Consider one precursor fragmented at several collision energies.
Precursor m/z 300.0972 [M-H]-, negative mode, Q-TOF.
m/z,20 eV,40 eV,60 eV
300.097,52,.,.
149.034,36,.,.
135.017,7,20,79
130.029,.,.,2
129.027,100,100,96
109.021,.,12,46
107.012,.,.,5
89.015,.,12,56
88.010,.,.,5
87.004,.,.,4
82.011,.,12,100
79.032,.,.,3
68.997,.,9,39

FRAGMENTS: 149.034 C5H4F3N2-; 135.017 C4H2F3N2-; 129.027 C5H3F2N2-; 109.021 C5H2FN2-; 68.997 CF3-
FORMULA: C13H14F3N3O2
SMILES: Cc1ccc(C(C)NC(=O)Cn2ccc(C(F)(F)F)n2)o1
